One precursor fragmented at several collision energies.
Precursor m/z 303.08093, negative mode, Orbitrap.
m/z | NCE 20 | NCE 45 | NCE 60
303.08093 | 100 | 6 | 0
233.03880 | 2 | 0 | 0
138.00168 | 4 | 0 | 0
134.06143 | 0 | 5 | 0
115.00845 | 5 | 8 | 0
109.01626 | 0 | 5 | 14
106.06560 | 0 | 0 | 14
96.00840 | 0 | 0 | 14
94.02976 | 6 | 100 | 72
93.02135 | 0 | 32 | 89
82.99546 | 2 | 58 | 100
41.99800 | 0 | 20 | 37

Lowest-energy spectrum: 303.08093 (C15H15N2O3S-) on top. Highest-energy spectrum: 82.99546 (C4H3S-) on top.
Question: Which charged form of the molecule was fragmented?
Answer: [M-H]-
Question: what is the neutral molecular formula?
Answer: C15H16N2O3S
Question: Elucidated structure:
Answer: O=C(NCc1cccs1)c1ccnc(OC2CCOC2)c1
